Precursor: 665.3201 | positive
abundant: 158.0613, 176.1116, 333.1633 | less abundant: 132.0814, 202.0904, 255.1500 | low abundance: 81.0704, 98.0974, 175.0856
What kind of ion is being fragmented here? [2M+H]+. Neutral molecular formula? C18H24N2O2S. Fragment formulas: 333.1633 C18H25N2O2S+; 255.1500 C16H19N2O+; 202.0904 C9H16NO2S+; 176.1116 C8H18NOS+; 158.0613 C10H8NO+; 132.0814 C9H10N+. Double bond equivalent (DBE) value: 8. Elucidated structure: CCS(=O)C1CCCC(NC(=O)c2c(C)[nH]c3ccccc23)C1. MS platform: Bruker timsTOF Pro 2. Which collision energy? stepped 20/40/60 eV. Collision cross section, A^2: 252.3.
